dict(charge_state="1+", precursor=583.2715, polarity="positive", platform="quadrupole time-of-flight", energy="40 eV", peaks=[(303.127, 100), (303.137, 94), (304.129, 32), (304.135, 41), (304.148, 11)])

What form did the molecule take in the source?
[2M+Na]+
Determine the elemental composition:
C14H20N2O4
Best-matching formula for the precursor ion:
C28H40N4NaO8+
